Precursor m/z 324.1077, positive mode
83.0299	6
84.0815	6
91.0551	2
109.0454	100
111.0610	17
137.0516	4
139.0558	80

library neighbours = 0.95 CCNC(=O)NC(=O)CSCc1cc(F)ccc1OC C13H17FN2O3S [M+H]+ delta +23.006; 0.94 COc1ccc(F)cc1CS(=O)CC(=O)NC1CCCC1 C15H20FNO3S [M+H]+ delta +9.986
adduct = [M+H-NH3]+
formula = C16H21FN2O3S
diagnostic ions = 109.0454 = fluorobenzyl, 84.0815 = tetrahydropyridinium (piperidine type)
smiles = COc1ccc(F)cc1CSCC(=O)N1CCCCC1C(N)=O
instrument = Bruker timsTOF Pro 2
collision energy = 40 eV
